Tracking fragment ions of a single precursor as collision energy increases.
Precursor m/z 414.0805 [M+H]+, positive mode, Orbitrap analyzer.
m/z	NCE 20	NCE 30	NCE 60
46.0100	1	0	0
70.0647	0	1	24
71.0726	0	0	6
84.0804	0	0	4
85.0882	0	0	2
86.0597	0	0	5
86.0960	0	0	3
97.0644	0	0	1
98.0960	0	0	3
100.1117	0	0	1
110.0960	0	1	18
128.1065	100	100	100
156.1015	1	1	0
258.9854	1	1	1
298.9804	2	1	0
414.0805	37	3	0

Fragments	128.1065 C7H14NO+; 110.0960 C7H12N+; 70.0647 C4H8N+
Formula	C18H21Cl2N3O2S
Smiles	c1cc(Cl)cc(Cl)c1Cc1cnc(NC(=O)CN2CC(C)OC(C)C2)s1
